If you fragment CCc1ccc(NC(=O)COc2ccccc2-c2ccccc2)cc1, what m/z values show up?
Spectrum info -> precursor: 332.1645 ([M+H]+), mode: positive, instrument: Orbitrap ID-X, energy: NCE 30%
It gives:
HIGH (> 30 %): m/z 122.0959 [C8H12N+]	155.0849 [C12H11+]	183.0800 [C13H11O+]
MID (5–30 %): m/z 106.0646 [C7H8N+]	134.0595 [C8H8NO+]	134.0959 [C9H12N+]	162.0907 [C10H12NO+]
